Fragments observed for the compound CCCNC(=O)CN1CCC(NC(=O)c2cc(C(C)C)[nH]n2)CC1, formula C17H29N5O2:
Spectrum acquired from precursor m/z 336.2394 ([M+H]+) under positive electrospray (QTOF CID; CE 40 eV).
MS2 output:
70.067 26
72.082 40
84.082 34
96.082 490
113.108 27
124.077 55
129.103 89
136.088 62
137.072 899
183.150 92
206.130 999
220.145 37
249.172 71
Ion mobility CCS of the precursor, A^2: 191.3
